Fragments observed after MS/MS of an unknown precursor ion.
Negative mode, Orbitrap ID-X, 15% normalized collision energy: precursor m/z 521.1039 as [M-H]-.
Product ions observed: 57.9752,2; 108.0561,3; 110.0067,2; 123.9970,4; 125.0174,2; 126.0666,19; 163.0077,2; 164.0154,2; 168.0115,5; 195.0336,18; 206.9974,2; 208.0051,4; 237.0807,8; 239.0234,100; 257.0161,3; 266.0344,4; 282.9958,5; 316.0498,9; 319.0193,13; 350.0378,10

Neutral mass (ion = [M-H]-): 521.1039 + 1.0073 = 522.1112 Da.
Mass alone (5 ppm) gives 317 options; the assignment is C19H22N8O6S2, error +1.5 ppm, RDBE 13.
Annotated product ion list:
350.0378 C13H12N5O3S2-, loss of C6H9N3O3
282.9958 C9H7N4O3S2-, loss of C10H14N4O3
126.0666 C5H8N3O-, loss of C14H13N5O5S2
123.9970 C4H2N3S-, loss of C15H19N5O6S
108.0561 C5H6N3-, loss of C14H15N5O6S2
Annotated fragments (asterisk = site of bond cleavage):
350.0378 *CC1=C(*)N2C(=O)C(NC(=O)C(=NOC)c3csc(N)n3)C2SC1
126.0666 *n1ccc(=N)n1CCO
123.9970 *N=C(*)c1csc(N)n1
Annotated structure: cefoselisum (C19H22N8O6S2), CON=C(C(=O)NC1C(=O)N2C(C(=O)O)=C(Cn3ccc(=N)n3CCO)CSC12)c1csc(N)n1
Any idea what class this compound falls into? Lactams / Beta lactams
